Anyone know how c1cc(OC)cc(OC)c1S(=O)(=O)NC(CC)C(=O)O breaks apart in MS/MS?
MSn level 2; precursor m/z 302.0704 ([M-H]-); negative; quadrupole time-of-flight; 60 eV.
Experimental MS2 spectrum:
77.9649:55[NO2S-] 79.9779:7 79.9807:4[H2NO2S-] 80.0142:5 92.0261:58[C6H4O-] 93.0338:6[C6H5O-] 105.0326:7[C7H5O-] 106.0416:4[C7H6O-] 107.0376:15 107.0498:22[C7H7O-] 121.0282:31[C7H5O2-] 122.0245:100 136.0180:4
